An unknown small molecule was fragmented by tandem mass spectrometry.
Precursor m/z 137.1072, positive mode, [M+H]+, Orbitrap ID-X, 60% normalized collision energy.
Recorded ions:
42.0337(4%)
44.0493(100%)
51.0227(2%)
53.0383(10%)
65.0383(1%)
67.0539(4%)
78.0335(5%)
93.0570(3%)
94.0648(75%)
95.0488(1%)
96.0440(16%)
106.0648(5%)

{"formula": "C8H12N2", "class": "Amines", "smiles": "CNCCc1ccccn1", "name": "betahistine"}
